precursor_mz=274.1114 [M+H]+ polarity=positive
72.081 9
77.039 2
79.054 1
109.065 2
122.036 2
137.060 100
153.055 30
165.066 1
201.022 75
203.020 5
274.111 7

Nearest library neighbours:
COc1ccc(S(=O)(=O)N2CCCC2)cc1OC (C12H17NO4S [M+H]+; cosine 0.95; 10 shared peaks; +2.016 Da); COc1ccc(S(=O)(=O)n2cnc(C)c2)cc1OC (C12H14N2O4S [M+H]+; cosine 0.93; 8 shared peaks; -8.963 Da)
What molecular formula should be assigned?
C12H19NO4S
Assign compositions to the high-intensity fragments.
201.022 C8H9O4S+, 137.060 C8H9O2+, 72.081 C4H10N+
SMILES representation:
CCN(CC)S(=O)(=O)c1ccc(OC)c(OC)c1
Identified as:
N,N-diethyl-3,4-dimethoxybenzene-1-sulfonamide
Instrument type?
Bruker timsTOF Pro 2
Energy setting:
20 eV
Collision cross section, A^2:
158.1
